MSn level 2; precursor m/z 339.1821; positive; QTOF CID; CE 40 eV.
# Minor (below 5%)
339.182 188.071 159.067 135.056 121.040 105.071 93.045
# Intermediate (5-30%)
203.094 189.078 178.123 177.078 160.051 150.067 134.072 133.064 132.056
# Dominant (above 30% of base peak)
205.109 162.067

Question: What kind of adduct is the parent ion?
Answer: [M+H]+
Question: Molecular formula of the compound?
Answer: C19H22N4O2
Question: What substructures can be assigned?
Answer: amide, methoxy, benzene ring, pyridine, imidazole
Question: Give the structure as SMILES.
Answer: CCN(C(=O)c1cnc2[nH]c(C)nc2c1)C(C)c1cccc(OC)c1
Question: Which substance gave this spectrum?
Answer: N-ethyl-N-[1-(3-methoxyphenyl)ethyl]-2-methyl-3H-imidazo[4,5-b]pyridine-6-carboxamide
